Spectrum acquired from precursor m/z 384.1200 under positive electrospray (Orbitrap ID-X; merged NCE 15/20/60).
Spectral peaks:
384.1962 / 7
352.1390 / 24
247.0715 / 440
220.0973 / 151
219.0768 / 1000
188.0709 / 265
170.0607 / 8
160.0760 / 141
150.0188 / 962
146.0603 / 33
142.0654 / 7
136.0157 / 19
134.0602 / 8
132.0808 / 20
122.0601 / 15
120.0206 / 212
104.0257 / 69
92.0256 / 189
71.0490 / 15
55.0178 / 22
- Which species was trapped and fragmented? [M+H]+
- Monoisotopic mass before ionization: 383.1117
- Ion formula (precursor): C19H18N3O6+
- Assigned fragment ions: 247.0715 C12H11N2O4+; 219.0768 C11H11N2O3+; 150.0188 C7H4NO3+
- Calculated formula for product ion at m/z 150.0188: C7H4NO3+
- Neutral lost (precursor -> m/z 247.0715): C7H7NO2
- Which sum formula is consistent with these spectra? C19H17N3O6
- Double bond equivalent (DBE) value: 13
- Compound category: Benzene and substituted derivatives / Benzoic acids and derivatives
- Key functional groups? carboxylic acid, amide, nitro, benzene ring, pyrrolidine
- SMILES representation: O=C(O)c1ccccc1NC(=O)C1CCCN1C(=O)c1ccc([N+](=O)[O-])cc1
